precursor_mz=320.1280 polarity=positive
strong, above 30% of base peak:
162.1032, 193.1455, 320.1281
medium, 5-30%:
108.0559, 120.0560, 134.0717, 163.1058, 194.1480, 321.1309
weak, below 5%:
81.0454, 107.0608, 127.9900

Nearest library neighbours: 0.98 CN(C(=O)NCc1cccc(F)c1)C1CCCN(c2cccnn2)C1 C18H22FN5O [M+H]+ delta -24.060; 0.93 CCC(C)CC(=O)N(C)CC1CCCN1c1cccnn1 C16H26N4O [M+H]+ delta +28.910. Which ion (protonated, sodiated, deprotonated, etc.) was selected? [M+H]+. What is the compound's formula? C15H18ClN5O. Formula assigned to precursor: C15H19ClN5O+. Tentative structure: CN(C(=O)c1cc(Cl)c[nH]1)C1CCCN(c2cccnn2)C1. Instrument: Bruker timsTOF Pro 2. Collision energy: stepped 20/40/60 eV. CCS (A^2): 172.9.
